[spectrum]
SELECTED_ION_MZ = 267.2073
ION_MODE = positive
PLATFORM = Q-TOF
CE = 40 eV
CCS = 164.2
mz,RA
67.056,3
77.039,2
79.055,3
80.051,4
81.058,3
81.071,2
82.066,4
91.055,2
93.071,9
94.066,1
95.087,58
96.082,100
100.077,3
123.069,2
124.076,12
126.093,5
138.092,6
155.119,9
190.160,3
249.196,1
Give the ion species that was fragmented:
[M+H]+
Precursor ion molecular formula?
C15H27N2O2+
Which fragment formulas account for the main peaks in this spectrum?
124.076 C7H10NO+, 96.082 C6H10N+, 95.087 C7H11+
Elemental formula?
C15H26N2O2
In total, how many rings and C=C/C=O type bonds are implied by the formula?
4
Give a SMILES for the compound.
C1CCCC=C1CN1CCCC(O)(CC(=O)NC)C1
